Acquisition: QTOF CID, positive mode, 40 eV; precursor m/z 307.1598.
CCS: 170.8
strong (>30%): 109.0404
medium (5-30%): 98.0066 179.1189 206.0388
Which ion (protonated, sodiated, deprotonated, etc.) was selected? [M+H]+. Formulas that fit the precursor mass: C12H23FN4O2S (-0.2 ppm), C12H20F6N2 (-1.8 ppm), C13H27N2O2PS (-1.8 ppm), C15H22N4OS (+3.6 ppm), C8H19FN10S (+8.6 ppm); 27 CHNOPSFCl formulas within 10 ppm. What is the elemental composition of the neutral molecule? C15H22N4OS. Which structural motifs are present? amide; pyrazole; thiazole. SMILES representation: CCC(CC)n1nc(C(=O)N(C)Cc2cscn2)cc1C.
